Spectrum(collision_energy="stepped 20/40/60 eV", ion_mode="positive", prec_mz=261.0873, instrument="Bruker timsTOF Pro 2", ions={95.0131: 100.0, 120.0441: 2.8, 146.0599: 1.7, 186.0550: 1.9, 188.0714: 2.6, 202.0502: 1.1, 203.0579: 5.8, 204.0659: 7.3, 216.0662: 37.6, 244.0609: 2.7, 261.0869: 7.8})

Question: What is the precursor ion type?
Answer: [M+H]+
Question: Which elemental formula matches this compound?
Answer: C13H12N2O4
Question: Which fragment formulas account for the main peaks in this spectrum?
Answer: 216.0662 C12H10NO3+; 204.0659 C11H10NO3+; 203.0579 C11H9NO3+; 95.0131 C5H3O2+
Question: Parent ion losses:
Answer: CH3NO (formamide (or NH3 + CO)) to 216.0662
Question: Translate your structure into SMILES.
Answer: NC(=O)COc1ccc(NC(=O)c2ccoc2)cc1
